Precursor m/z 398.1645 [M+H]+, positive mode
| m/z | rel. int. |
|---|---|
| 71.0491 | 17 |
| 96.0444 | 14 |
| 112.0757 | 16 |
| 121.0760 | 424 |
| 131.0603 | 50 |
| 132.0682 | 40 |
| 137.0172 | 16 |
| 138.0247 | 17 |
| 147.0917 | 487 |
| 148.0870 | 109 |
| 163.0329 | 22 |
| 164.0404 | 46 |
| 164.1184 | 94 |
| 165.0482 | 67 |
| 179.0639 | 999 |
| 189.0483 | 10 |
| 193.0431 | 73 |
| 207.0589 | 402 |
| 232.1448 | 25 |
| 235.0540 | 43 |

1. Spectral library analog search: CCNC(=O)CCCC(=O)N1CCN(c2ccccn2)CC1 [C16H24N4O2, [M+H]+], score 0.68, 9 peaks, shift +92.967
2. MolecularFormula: C20H23N5O2S
3. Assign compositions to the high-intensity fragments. 179.0639 C9H11N2S+, 147.0917 C9H11N2+, 121.0760 C7H9N2+
4. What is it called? 1-{4-OXO-4-[4-(PYRIDIN-2-YL)PIPERAZIN-1-YL]BUTYL}-1H,2H,3H-PYRIDO[2,3-B][1,4]THIAZIN-2-ONE
5. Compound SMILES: S1CC(=O)N(CCCC(=O)N2CCN(c3ccccn3)CC2)c2cccnc21
6. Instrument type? Orbitrap ID-X
7. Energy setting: NCE 60%
